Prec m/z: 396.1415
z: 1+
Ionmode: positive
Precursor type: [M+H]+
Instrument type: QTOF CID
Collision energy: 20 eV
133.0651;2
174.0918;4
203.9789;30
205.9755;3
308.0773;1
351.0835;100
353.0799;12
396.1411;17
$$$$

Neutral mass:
395.1337
Which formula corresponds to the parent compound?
C18H25N3O3S2
Please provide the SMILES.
CCc1ccc(C(CNC(=O)c2sc(S(N)(=O)=O)cc2C)N(C)C)cc1
